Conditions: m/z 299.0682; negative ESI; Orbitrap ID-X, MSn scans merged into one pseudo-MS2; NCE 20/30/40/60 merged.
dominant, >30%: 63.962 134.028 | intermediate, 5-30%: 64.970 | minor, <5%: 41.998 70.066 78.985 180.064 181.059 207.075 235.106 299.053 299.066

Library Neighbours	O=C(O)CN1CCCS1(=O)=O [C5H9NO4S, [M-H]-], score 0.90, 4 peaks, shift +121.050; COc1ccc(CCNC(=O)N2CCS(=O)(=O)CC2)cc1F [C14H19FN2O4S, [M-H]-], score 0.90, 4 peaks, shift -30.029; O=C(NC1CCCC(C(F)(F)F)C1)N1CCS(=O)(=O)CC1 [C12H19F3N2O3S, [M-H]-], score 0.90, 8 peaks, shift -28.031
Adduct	[M-H]-
Formula	C10H15F3N2O3S
Fragments	207.075 C8H10F3N2O-, 180.064 C7H9F3NO-, 134.028 C4H8NO2S-, 64.970 HO2S-, 63.962 O2S-
Smiles	O=C(NCC1(C(F)(F)F)CC1)N1CCS(=O)(=O)CC1
